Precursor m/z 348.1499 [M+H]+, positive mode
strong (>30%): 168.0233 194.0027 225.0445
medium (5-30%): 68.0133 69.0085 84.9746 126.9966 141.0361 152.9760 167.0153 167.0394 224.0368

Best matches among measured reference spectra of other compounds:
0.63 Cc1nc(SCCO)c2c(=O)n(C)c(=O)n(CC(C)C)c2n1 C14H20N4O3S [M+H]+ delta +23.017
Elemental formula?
C16H21N5O2S
Inferred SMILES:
Cc1nc(SCCCC#N)c2c(=O)n(C)c(=O)n(CC(C)C)c2n1
Instrument:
Bruker timsTOF Pro 2
CE:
60 eV
CCS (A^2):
179.8
